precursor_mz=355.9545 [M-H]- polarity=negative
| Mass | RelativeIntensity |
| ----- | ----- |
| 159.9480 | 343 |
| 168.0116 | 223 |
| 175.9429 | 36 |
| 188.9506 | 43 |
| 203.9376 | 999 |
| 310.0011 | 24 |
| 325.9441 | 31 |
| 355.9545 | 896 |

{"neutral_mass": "356.9629", "formula": "C14H9Cl2NO4S", "rdbe": "10", "smiles": "O=C(c1cc(Cl)c(O)c(Cl)c1)N1CS(=O)(=O)c2ccccc21", "name": "Dotinurad", "instrument": "Orbitrap ID-X", "collision_energy": "NCE 20%"}
